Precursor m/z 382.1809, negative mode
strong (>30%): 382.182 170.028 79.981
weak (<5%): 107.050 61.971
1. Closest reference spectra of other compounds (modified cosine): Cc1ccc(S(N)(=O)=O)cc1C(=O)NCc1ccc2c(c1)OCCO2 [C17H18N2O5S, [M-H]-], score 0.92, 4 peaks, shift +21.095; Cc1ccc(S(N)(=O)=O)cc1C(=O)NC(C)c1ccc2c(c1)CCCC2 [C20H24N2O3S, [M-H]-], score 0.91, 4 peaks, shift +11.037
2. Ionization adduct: [M-H]-
3. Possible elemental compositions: C18H29N3O4S (+0.8 ppm), C17H31ClFNO5 (+1.8 ppm), C11H26F5N7S (-2.3 ppm), C17H34ClNO4S (-4.0 ppm), C16H32ClFN3O2P (-6.0 ppm); 63 CHNOPSFCl formulas within 10 ppm
4. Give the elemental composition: C18H29N3O4S
5. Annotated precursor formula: C18H28N3O4S-
6. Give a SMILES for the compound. Cc1ccc(S(N)(=O)=O)cc1C(=O)NCC(CC(C)C)N1CCOCC1
7. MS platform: Bruker timsTOF Pro 2
8. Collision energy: 40 eV
9. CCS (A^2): 196.5
